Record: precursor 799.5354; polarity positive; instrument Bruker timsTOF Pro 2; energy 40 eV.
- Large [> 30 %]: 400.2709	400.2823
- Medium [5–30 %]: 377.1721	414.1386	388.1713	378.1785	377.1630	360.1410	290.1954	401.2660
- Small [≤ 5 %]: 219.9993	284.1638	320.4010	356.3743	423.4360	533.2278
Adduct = [2M+H]+
Neutral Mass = 399.2634
Precursor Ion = C44H67N10O4+
Fragments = 400.2709 C22H34N5O2+
Formula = C22H33N5O2
Groups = amide, tertiary amine, pyridine, pyrazole
Smiles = Cc1nc2c(c(C)nn2C)c(C)c1CC(=O)N1CCN(C)C2(CCOCC2)CC1
